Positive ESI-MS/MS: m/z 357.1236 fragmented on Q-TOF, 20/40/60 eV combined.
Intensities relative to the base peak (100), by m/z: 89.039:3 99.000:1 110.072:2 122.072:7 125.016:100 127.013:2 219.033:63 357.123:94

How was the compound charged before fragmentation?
[M+H]+
Which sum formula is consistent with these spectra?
C17H17ClN6O
Proposed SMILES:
O=C(NCc1nnc2n1CCC2)c1cnn(Cc2ccccc2Cl)c1
What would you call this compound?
1-[(2-chlorophenyl)methyl]-N-({5H,6H,7H-pyrrolo[2,1-c][1,2,4]triazol-3-yl}methyl)-1H-pyrazole-4-carboxamide
